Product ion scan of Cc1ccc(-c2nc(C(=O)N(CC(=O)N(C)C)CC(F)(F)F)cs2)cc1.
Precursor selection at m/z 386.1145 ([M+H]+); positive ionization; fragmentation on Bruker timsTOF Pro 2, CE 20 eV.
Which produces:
**Dominant [above 30% of base peak]** 313.062 [C14H12F3N2OS+]	341.057 [C15H12F3N2O2S+]
**Intermediate [5-30%]** 202.033 [C11H8NOS+]	315.059	343.055
**Minor [below 5%]** 386.115 [C17H19F3N3O2S+]
